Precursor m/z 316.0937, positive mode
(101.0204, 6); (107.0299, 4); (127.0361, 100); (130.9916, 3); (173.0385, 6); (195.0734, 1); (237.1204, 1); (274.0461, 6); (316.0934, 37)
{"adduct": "[M+H]+", "neutral_mass": "315.0853", "candidate_formulas": "C8H19ClN5O4P (+0.3 ppm), C13H15F2N3O2S (+3.6 ppm), C12H17N3O5S (-7.8 ppm), C8H18FN5O3S2 (+9.2 ppm); 53 CHNOPSFCl formulas within 10 ppm", "formula": "C13H15F2N3O2S", "precursor_ion": "C13H16F2N3O2S+", "fragments": "274.0461 C10H10F2N3O2S+, 173.0385 C6H9N2O2S+, 127.0361 C7H5F2+", "smiles": "CC(C)n1cnc(S(=O)(=O)NCc2cc(F)ccc2F)c1", "instrument": "Bruker timsTOF Pro 2", "collision_energy": "20/40/60 eV combined", "ccs": "165.1"}
